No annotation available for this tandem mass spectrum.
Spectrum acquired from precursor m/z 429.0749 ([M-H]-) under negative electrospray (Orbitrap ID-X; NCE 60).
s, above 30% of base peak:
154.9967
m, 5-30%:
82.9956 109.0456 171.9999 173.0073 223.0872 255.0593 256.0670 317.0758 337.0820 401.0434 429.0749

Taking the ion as [M-H]-, the neutral mass is 429.0749 + 1.0073 = 430.0822 Da.
Within 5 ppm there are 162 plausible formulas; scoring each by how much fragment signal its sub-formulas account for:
C12H21F2N6O3PS2 -0.1 ppm, 100%
C21H19FN2O3S2 +0.1 ppm, 100%
C13H15FN8O6S +0.6 ppm, 100%
C17H15F4N4O3P +0.9 ppm, 100%
C11H17F3N8O3S2 +1.1 ppm, 100%
No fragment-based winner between C21H19FN2O3S2 and C13H15FN8O6S; C21H19FN2O3S2 is assigned (+0.1 ppm, RDBE 13).
Interpretation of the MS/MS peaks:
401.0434 C19H14FN2O3S2-, loss of ethylene (C2H4)
256.0670 C14H12N2OS-, loss of C7H6FO2S
255.0593 C14H11N2OS-, loss of C7H7FO2S
173.0073 C7H6FO2S-, loss of C14H12N2OS
171.9999 C7H5FO2S-, loss of C14H13N2OS
154.9967 C7H4FOS-, loss of C14H14N2O2S
82.9956 C4H3S-, loss of C17H15FN2O3S
Possible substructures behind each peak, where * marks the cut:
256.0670 *Nc1ccc2c(c1)N(C(=O)c1cccs1)CCC2
255.0593 *Nc1ccc2c(c1)N(C(=O)c1cccs1)CCC2
173.0073 *S(=O)(=O)c1ccc(F)cc1C
171.9999 *S(=O)(=O)c1ccc(F)cc1C
Confirmed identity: 4-fluoro-2-methyl-N-[1-(thiophene-2-carbonyl)-1,2,3,4-tetrahydroquinolin-7-yl]benzene-1-sulfonamide, C21H19FN2O3S2, Cc1cc(F)ccc1S(=O)(=O)Nc1ccc2c(c1)N(C(=O)c1cccs1)CCC2
